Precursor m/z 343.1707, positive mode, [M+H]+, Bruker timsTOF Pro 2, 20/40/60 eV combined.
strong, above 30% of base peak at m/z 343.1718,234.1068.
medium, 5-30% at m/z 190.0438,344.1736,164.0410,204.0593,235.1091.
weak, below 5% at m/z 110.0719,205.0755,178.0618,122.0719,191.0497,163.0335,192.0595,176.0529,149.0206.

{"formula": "C17H22N6S", "fragments": "234.1068 C12H16N3S+; 204.0593 C10H10N3S+; 190.0438 C9H8N3S+; 164.0410 C8H8N2S+; 163.0335 C8H7N2S+; 122.0719 C6H8N3+; 110.0719 C5H8N3+", "smiles": "Cc1nc(N2CC(c3n[nH]c(C)n3)C2)c2c(CC(C)C)csc2n1"}
